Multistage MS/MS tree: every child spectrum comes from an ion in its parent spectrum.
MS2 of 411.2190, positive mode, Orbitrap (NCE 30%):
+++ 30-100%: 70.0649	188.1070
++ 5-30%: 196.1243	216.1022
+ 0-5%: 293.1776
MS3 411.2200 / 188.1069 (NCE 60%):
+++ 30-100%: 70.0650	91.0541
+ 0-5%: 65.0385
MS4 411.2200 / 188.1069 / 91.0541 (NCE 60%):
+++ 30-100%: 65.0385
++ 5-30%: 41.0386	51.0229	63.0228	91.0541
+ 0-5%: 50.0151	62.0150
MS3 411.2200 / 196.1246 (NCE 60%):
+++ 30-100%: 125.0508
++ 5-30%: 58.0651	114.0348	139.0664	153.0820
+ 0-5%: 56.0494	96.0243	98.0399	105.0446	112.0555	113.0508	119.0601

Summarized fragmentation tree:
C23H28FN4O2+, minus C11H14FN3O gives C12H14NO+, minus C5H7NO gives C7H7+
C23H28FN4O2+, minus C13H13NO2 gives C10H15FN3+
Question: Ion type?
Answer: [M+H]+
Question: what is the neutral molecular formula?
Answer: C23H27FN4O2
Question: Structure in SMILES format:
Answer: O=C(C1CCCN1C(=O)Cc1ccccc1)N1CCCN(c2ncccc2F)CC1
